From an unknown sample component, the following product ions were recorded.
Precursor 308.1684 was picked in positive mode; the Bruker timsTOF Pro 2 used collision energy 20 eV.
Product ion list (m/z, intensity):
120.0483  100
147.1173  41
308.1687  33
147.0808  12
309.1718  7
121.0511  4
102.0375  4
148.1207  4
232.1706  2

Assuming [M+H]+, subtracting the adduct gives 308.1684 - 1.0073 = 307.1611 Da for the neutral.
Formula: C17H25NO2S, +1.7 ppm, RDBE 6 (one of 17 candidates at 10 ppm).
Identify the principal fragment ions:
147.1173 C11H15+, loss of C6H11NO2S
147.0808 C10H11O+, loss of C7H15NOS
120.0483 C4H10NOS+, loss of C13H16O
102.0375 C4H8NS+, loss of C13H18O2
The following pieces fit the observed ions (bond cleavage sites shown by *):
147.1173 *C(C)c1ccc(C(C)C)cc1
147.0808 *C(=O)CC(C)c1ccc(*)cc1
120.0483 *N1CCS(=O)CC1
Match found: C17H25NO2S / CC(C)c1ccc(C(C)CC(=O)N2CCS(=O)CC2)cc1
